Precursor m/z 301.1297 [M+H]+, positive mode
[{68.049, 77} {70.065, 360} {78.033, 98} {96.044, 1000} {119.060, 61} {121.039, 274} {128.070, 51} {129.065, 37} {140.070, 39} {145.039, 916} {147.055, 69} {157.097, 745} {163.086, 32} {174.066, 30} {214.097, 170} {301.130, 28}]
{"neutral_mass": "300.1222", "candidate_formulas": "C15H16N4O3 (+0.6 ppm), C13H18F2N4S (+1.3 ppm), C15H24O2S2 (+2.2 ppm), C12H20ClF3N2O (+2.7 ppm), C9H17N8O2P (+4.0 ppm); 18 CHNOPSFCl formulas within 5 ppm", "formula": "C15H16N4O3", "fragments": "214.097 C12H12N3O+, 157.097 C7H13N2O2+, 145.039 C8H5N2O+, 121.039 C6H5N2O+, 96.044 C5H6NO+, 78.033 C5H4N+, 70.065 C4H8N+, 68.049 C4H6N+", "smiles": "C1C(N2CCOC2=O)CCN1c1cc(=O)n2ccccc2n1", "instrument": "Orbitrap ID-X", "collision_energy": "NCE 60"}
